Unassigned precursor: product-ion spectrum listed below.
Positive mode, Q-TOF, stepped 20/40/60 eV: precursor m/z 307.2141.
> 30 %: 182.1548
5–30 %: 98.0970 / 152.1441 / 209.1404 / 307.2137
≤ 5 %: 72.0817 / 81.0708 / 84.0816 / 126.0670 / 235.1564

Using [M+H]+, the arithmetic 307.2141 - 1.0073 gives 306.2068 Da for M.
Entry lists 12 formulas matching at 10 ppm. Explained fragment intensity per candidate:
C13H27FN4O3 +0.3 ppm, 100%
C14H31N2O3P -1.3 ppm, 100%
C16H26N4O2 +4.1 ppm, 100%
Tie-break: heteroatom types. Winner C16H26N4O2 (+4.1 ppm, RDBE 6); runner-up C13H27FN4O3 needs more element kinds.
Diagnostic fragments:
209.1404 C10H17N4O+, loss of C6H10O
182.1548 C11H20NO+, loss of C5H7N3O
152.1441 C10H18N+, loss of C6H9N3O2
98.0970 C6H12N+, loss of C10H15N3O2
84.0816 C5H10N+, loss of C11H17N3O2
Fragment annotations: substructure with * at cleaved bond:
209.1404 *N(Cc1nnc2n1CCOC2)CC(*)(C)C
182.1548 *CN1CC(C)(C)OC2(CCCC2)C1
Solution: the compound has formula C16H26N4O2 and SMILES CC1(C)CN(Cc2nnc3n2CCOC3)CC2(CCCC2)O1.
